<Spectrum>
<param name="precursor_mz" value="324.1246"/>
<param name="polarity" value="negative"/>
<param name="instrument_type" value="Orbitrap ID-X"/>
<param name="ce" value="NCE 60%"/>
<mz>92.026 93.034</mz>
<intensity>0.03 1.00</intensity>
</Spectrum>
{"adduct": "[M-H]-", "formula": "C19H19NO4", "groups": "carboxylic acid, amide, benzene ring", "name": "4-{2-[(2,3-dihydro-1H-inden-1-yl)formamido]ethoxy}benzoic acid", "smiles": "O=C(O)c1ccc(OCCNC(=O)C2CCc3ccccc32)cc1"}
